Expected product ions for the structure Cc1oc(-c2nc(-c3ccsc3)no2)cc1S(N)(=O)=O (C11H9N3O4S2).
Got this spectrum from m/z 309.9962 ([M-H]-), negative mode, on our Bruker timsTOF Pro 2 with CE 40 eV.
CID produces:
61.9705 | 9; 63.9623 | 3; 77.9657 | 8; 79.9813 | 100; 94.0302 | 7
188.0058 | 4; 203.0174 | 4; 231.0238 | 3
Ion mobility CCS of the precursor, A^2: 173.4
